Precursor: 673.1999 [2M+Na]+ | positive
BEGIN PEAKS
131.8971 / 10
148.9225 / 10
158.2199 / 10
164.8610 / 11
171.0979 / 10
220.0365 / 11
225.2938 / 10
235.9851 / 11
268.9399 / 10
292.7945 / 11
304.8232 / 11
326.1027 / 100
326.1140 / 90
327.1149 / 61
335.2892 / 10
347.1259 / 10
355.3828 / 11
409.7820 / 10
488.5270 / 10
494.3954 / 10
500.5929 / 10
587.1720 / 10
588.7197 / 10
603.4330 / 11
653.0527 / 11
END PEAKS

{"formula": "C15H14F3N3O2", "precursor_ion": "C30H28F6N6NaO4+", "smiles": "O=C(NCc1nc(C(F)(F)F)no1)C1CCCc2ccccc21", "instrument": "Bruker timsTOF Pro 2", "collision_energy": "stepped 20/40/60 eV", "ccs": "229.9"}
